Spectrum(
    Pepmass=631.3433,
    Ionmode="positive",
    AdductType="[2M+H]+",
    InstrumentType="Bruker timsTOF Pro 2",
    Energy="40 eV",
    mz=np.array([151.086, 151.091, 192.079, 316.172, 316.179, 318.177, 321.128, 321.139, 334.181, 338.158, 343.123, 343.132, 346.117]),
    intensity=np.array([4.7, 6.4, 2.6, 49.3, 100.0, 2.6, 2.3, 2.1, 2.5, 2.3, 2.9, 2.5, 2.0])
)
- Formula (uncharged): C16H21N5O2
- Functional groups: amide, pyrazole, pyrimidine
- Title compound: 3-methyl-7-[1-(2-methylpropyl)-1H-pyrazole-4-carbonyl]-3H,4H,5H,6H,7H,8H-pyrido[3,4-d]pyrimidin-4-one
- Identify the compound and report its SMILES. CC(C)Cn1cc(C(=O)N2CCc3c(ncn(C)c3=O)C2)cn1
